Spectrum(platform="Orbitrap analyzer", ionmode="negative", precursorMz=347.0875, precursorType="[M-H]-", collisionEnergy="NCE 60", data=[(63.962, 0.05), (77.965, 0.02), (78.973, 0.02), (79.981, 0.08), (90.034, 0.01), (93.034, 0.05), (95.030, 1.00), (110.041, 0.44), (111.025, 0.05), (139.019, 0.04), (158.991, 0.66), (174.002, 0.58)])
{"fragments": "95.030 C6H4F-, 79.981 H2NO2S-, 63.962 O2S-", "formula": "C17H17FN2O3S", "smiles": "O=C1CCC(NS(=O)(=O)c2ccc(F)cc2)C(c2ccccc2)N1"}
